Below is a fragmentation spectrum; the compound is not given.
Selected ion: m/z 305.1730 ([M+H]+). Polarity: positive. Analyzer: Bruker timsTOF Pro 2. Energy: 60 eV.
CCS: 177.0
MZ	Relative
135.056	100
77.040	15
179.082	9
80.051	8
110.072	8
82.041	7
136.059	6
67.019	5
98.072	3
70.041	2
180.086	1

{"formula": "C14H20N6O2", "smiles": "CCn1ncnc1CNC(=O)c1n[nH]c2c1CC(C)OC2C"}
